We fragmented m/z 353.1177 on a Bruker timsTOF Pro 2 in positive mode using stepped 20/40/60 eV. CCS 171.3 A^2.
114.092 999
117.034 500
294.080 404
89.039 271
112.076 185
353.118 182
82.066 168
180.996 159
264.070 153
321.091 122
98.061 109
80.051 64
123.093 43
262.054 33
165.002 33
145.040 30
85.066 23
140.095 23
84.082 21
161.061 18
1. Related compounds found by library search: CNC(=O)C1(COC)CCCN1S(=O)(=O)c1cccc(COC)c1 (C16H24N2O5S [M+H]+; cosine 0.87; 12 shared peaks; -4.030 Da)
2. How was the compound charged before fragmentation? [M+H]+
3. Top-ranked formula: C16H20N2O5S
4. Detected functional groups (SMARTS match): amide; methoxy; sulfonamide; benzene ring; pyrrolidine; furan
5. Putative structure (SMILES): c1ccc2ccoc2c1S(=O)(=O)N1CCCC1(COC)C(=O)NC
6. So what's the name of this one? 1-(1-benzofuran-7-sulfonyl)-2-(methoxymethyl)-N-methylpyrrolidine-2-carboxamide
